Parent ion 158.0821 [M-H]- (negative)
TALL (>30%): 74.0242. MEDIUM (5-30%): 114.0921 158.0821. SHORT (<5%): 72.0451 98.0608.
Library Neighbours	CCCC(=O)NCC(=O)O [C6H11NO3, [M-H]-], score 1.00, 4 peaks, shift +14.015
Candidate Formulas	C7H13NO3 (-1.0 ppm)
Formula	C7H13NO3
Precursor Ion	C7H12NO3-
Fragments	114.0921 C6H12NO-; 98.0608 C5H8NO-; 74.0242 C2H4NO2-
Diagnostic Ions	74.0242 = glycinate
Class	Organic acids and derivatives > Carboxylic acids and derivatives > Amino acids, peptides, and analogues
Np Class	Amino acids and Peptides; Small peptides; Dipeptides
Groups	carboxylic acid; amide
Smiles	CC(C)CC(=O)NCC(=O)O
Name	N-Isovaleroylglycine
Reported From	Homo sapiens
Instrument	Orbitrap ID-X, MSn scans merged into one pseudo-MS2
Collision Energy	stepped or merged NCE 20/30/40/60
